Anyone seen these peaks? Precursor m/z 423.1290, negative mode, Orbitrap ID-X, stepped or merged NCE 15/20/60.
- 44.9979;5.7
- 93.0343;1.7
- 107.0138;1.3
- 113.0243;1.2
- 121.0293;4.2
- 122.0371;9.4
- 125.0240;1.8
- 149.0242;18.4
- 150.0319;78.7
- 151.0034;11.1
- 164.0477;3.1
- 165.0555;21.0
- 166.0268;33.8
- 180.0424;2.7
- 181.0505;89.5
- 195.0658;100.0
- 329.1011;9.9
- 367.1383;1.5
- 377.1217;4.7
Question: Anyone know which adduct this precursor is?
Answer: [M+HCOO]-
Question: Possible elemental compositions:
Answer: C13H15FN10O3 (-1.2 ppm), C14H22F4O7 (+1.7 ppm), C19H22O8 (-1.8 ppm), C13H28Cl2N2O6 (-4.3 ppm); 65 CHNOPSFCl formulas within 5 ppm
Question: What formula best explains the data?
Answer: C19H22O8
Question: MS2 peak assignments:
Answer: 195.0658 C10H11O4-; 181.0505 C9H9O4-; 150.0319 C8H6O3-
Question: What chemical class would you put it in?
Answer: Lignans, neolignans and related compounds
Question: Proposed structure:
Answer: COC(=O)c1ccc(OC(CO)C(O)c2ccc(O)c(OC)c2)c(OC)c1
